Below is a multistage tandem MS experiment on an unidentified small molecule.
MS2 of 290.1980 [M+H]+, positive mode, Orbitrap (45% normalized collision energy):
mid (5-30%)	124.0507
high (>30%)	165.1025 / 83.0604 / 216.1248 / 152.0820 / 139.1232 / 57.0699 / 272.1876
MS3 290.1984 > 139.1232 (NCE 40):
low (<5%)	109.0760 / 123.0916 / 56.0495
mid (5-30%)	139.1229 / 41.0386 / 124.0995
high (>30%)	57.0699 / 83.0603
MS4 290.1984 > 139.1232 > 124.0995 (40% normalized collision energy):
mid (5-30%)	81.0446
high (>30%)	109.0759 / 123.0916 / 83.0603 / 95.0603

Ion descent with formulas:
C15H24N5O+ -(C7H9N3O)-> C8H15N2+ -(CH3)-> C7H12N2+
Formula	C15H23N5O
Smiles	n1[nH]c(CC)c(C)c1NC(=O)c1cc(C(C)(C)C)nn1C
